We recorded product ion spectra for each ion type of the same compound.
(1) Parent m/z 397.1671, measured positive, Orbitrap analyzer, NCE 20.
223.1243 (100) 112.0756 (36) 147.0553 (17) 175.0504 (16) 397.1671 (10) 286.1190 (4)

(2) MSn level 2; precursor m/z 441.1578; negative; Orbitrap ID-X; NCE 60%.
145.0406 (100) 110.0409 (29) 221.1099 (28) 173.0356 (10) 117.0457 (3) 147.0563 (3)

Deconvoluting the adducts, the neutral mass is 396.1598 from 397.1671 as [M+H]+; 396.1596 from 441.1578 as [M+HCOO]-.
Formula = C21H21FN4O3
Fragments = from the [M+H]+ precursor, 286.1190 C15H16N3O3+; 223.1243 C12H16FN2O+; 175.0504 C9H7N2O2+; 147.0553 C8H7N2O+; 112.0756 C6H10NO+
Smiles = c1cc(F)cc(NC(=O)C2CCN(C(=O)Cn3c(=O)[nH]c4ccccc43)CC2)c1
